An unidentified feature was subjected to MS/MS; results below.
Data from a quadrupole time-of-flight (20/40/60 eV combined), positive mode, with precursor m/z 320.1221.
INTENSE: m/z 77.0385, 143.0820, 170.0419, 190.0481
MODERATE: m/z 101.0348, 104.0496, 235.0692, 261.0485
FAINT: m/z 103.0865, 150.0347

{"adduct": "[M+H]+", "formula": "C13H16F3N3O3", "smiles": "c1(NCC(=O)NC(=O)NCCC)ccccc1OC(F)(F)F"}
